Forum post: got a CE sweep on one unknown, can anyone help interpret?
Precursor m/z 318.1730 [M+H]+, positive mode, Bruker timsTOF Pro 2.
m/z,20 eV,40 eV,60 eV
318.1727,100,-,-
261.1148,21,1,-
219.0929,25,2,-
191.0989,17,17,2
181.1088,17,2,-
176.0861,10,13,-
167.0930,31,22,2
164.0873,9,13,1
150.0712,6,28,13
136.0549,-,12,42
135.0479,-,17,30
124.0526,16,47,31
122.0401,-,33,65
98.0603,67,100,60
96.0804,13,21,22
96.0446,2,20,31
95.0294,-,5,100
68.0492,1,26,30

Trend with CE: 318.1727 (C16H21FN5O+) dominant early, 95.0294 (C6H4F+) dominant late.
Give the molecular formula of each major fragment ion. 261.1148 C13H14FN4O+; 219.0929 C12H12FN2O+; 191.0989 C11H12FN2+; 181.1088 C8H13N4O+; 176.0861 C11H11FN+; 167.0930 C7H11N4O+; 164.0873 C10H11FN+; 150.0712 C9H9FN+
Deduce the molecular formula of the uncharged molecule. C16H20FN5O
Suggested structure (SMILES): Cc1c(C(=O)N2CCN(c3cccc(F)c3)CC2C)nnn1C
